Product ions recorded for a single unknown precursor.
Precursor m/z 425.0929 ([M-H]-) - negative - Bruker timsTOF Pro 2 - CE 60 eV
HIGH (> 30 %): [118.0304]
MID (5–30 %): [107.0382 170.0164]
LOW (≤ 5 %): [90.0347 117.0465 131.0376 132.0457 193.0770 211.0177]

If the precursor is [M-H]-, then M = 425.0929 + 1.0073 = 426.1002 Da.
Accurate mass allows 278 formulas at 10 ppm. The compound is C20H18N4O5S (+0.9 ppm, 14 rings plus double bonds).
Observed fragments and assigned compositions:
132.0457 C8H6NO-, loss of C12H11N3O4S
118.0304 C7H4NO-, loss of C13H13N3O4S
Possible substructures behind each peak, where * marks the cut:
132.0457 *COc1ccccc1C#N
118.0304 *Oc1ccccc1C#N
The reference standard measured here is 2-(2-cyanophenoxy)-N-{4-[(3,4-dimethyl-1,2-oxazol-5-yl)sulfamoyl]phenyl}acetamide, C20H18N4O5S, Cc1noc(NS(=O)(=O)c2ccc(NC(=O)COc3ccccc3C#N)cc2)c1C.
